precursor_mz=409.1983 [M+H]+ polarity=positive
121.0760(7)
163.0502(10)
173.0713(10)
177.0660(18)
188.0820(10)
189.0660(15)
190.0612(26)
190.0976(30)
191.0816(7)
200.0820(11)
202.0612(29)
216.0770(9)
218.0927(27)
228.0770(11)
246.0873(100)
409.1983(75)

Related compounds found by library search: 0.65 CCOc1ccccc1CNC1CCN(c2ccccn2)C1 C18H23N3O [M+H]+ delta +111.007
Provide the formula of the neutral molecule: C21H24N6O3
Write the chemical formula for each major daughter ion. 246.0873 C12H12N3O3+, 228.0770 C12H10N3O2+, 218.0927 C11H12N3O2+, 202.0612 C10H8N3O2+, 200.0820 C11H10N3O+, 190.0976 C10H12N3O+, 190.0612 C9H8N3O2+, 189.0660 C10H9N2O2+
Molecule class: Diazinanes / Piperazines
What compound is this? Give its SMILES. C1COCCN1c1ncnc2oc(C)c(C(=O)N3CCN(c4ccccn4)CC3)c12
Name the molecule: 4-{6-METHYL-5-[4-(PYRIDIN-2-YL)PIPERAZINE-1-CARBONYL]FURO[2,3-D]PYRIMIDIN-4-YL}MORPHOLINE
Which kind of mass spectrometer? Orbitrap ID-X
Energy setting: NCE 20/45/60 merged
